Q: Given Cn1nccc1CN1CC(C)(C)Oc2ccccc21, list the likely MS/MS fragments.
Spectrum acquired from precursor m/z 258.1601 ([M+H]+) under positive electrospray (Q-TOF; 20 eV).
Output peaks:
258.1610 -> 1.00 | 176.1078 -> 0.55 | 95.0606 -> 0.25 | 163.0999 -> 0.23 | 96.0683 -> 0.12 | 120.0448 -> 0.04 | 83.0602 -> 0.02
Collision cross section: 163.7
